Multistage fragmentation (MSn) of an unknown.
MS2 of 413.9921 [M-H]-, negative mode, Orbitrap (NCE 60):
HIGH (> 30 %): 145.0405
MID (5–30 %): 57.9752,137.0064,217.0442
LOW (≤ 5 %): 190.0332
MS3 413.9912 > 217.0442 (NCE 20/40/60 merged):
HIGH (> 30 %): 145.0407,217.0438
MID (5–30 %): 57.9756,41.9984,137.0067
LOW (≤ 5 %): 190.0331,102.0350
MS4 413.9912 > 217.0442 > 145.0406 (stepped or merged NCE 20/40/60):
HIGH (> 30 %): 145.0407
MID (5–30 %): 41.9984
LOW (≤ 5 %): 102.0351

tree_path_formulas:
C18H13BrN3O2S- -(C7H4BrNO)-> C11H9N2OS-
Question: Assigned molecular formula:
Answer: C18H14BrN3O2S
Question: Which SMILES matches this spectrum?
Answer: O=C(Cc1csc(NC(=O)c2ccccc2)n1)Nc1cccc(Br)c1
